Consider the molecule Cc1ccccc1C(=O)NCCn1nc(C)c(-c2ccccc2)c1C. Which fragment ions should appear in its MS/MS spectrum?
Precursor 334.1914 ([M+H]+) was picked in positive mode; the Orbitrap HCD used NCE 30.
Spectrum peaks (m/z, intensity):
| m/z | rel. int. | ion |
|---|---|---|
| 334.1912 | 5 | C21H24N3O+ |
| 199.1230 | 5 | C13H15N2+ |
| 173.1074 | 3 | C11H13N2+ |
| 162.0913 | 100 | C10H12NO+ |
| 119.0490 | 22 | C8H7O+ |
